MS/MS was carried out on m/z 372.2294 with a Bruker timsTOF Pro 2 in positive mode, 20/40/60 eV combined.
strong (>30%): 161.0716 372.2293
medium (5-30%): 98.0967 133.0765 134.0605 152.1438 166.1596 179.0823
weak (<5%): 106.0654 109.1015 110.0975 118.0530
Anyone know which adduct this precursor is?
[M+H]+
What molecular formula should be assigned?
C21H29N3O3
Top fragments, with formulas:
179.0823 C9H11N2O2+, 166.1596 C11H20N+, 161.0716 C9H9N2O+, 152.1438 C10H18N+, 134.0605 C8H8NO+, 133.0765 C8H9N2+, 109.1015 C8H13+, 98.0967 C6H12N+
Annotated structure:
CC1CCN(C(=O)COC(=O)c2ccc(NC3CC3)nc2)C2CCCCC12
Identify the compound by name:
2-(4-methyl-decahydroquinolin-1-yl)-2-oxoethyl 6-(cyclopropylamino)pyridine-3-carboxylate
